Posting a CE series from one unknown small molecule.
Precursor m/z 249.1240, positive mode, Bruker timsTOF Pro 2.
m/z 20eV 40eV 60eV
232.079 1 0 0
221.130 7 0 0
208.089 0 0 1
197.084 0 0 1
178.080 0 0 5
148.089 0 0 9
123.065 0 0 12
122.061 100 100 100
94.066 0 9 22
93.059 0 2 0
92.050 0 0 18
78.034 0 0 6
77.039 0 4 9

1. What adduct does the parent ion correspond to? [M+H-NH3]+
2. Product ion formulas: 122.061 C7H8NO+, 94.066 C6H8N+, 92.050 C6H6N+
3. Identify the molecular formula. C13H19N3O3
4. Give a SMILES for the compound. c1(C(=O)N2CC(OC)CC2C(N)=O)ccc(C)n1C
5. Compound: (2S,4S)-1-(1,5-dimethyl-1H-pyrrole-2-carbonyl)-4-methoxypyrrolidine-2-carboxamide
